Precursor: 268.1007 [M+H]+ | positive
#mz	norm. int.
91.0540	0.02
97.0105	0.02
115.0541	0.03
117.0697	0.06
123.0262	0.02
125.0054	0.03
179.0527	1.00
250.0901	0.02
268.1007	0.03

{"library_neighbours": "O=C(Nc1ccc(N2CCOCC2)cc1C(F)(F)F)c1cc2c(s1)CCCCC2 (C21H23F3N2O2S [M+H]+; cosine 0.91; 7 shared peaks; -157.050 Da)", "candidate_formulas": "C11H11F2N5O (+1.0 ppm), C13H15ClFN3 (-1.6 ppm), C13H17NO3S (+1.9 ppm), C11H19F2NS2 (+2.7 ppm); 6 CHNOPSFCl formulas within 5 ppm", "formula": "C13H17NO3S", "smiles": "O=C(O)CCNC(=O)c1cc2c(s1)CCCCC2", "instrument": "Orbitrap ID-X", "collision_energy": "stepped or merged NCE 20/30/60"}
